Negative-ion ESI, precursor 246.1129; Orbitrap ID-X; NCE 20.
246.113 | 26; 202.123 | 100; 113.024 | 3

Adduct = [M-H]-
Candidate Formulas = C9H18ClN5O (+0.8 ppm), C8H18N5O2P (+1.5 ppm), C9H17F4NO2 (+2.6 ppm), C14H17NO3 (-2.7 ppm), C7H14FN7O2 (+3.5 ppm); 6 CHNOPSFCl formulas within 5 ppm
Formula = C14H17NO3
Precursor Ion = C14H16NO3-
Fragments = 202.123 C13H16NO-
Neutral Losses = CO2 (carbon dioxide) to 202.123
Rdbe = 7
Smiles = Cc1ccc(N2CC(C(=O)O)CCC2=O)cc1C
